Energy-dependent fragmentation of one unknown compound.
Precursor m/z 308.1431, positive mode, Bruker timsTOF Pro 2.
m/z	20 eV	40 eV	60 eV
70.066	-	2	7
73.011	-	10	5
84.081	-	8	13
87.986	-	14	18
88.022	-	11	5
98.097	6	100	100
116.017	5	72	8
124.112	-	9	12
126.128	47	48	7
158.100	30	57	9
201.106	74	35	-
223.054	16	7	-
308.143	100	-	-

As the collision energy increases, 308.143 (C15H22N3O2S+) gives way to 98.097 (C6H12N+) as the dominant ion.
What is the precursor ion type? [M+H]+
Major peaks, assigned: 223.054 C10H11N2O2S+; 158.100 C8H16NS+; 126.128 C8H16N+; 124.112 C8H14N+; 98.097 C6H12N+; 88.022 C3H6NS+; 84.081 C5H10N+; 73.011 C3H5S+
So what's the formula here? C15H21N3O2S
Propose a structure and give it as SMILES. Cc1occc1-c1nnc(SCCCN2CCCCC2)o1
